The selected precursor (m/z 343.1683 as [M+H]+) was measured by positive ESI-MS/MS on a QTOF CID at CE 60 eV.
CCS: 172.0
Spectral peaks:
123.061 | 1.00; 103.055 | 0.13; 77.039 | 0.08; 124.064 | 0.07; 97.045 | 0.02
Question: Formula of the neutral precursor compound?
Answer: C17H19FN6O
Question: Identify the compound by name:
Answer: 3-(6-amino-9H-purin-9-yl)-N-[(4-fluoro-2-methylphenyl)methyl]-N-methylpropanamide
Question: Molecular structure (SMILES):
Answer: Cc1cc(F)ccc1CN(C)C(=O)CCn1cnc2c(N)ncnc21
